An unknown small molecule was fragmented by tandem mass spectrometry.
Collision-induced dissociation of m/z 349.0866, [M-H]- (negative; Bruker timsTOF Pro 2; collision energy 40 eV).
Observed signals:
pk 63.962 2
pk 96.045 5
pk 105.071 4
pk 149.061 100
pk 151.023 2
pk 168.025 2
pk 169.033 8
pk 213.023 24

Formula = C16H18N2O5S
Smiles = O=S(=O)(Nc1c(C)noc1C1CC1)c1cc(C(=O)O)c(C)cc1C
Name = 5-[(5-cyclopropyl-3-methyl-1,2-oxazol-4-yl)sulfamoyl]-2,4-dimethylbenzoic acid
